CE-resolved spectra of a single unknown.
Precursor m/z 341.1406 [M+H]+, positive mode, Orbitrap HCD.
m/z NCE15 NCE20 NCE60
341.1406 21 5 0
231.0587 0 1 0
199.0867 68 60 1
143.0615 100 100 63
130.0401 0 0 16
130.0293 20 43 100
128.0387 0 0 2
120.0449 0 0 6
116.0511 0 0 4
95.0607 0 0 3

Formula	C18H17FN4O2
Smiles	CCc1ncnc(OC2CCN(C(=O)c3cccc(C#N)c3)C2)c1F
